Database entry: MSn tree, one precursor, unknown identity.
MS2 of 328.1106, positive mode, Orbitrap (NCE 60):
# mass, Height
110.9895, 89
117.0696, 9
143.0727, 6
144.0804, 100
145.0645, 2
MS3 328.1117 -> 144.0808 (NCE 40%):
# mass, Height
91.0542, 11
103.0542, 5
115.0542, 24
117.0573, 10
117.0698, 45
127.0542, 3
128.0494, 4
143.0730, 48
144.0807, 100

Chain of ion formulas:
C17H18N3O2S+ -(C7H8N2O2S)-> C10H10N+
1. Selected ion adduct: [M+H]+
2. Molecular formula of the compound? C17H17N3O2S
3. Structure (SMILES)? O=C(CNC(=O)c1cccs1)NCCc1c[nH]c2ccccc12
